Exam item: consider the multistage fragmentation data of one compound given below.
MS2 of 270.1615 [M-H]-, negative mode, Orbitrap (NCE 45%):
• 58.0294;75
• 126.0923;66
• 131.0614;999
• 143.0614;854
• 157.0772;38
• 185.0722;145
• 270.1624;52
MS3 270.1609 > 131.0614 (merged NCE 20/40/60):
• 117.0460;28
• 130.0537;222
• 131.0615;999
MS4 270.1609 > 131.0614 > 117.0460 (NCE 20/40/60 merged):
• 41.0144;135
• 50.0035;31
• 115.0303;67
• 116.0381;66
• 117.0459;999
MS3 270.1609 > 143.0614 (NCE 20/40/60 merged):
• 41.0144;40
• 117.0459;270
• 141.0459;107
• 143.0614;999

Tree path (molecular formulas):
C16H20N3O- -(C8H13NO)-> C8H7N2- -(CH2)-> C7H5N2-
C16H20N3O- -(C7H13NO)-> C9H7N2-
Neutral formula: C16H21N3O
Structure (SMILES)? O=C(CCCc1nc2ccccc2[nH]1)NC1CCCC1
